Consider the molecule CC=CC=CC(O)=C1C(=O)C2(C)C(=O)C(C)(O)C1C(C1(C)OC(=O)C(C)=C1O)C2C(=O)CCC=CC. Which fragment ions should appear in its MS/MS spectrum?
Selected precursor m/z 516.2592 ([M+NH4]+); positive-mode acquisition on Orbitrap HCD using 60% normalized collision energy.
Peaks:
67.054;94%(C5H7+) 69.070;68%(C5H9+) 95.049;100%(C6H7O+) 127.039;19%(C6H7O3+) 173.060;31%(C11H9O2+) 175.112;19%(C12H15O+) 203.107;40%(C13H15O2+) 227.107;29%(C15H15O2+)
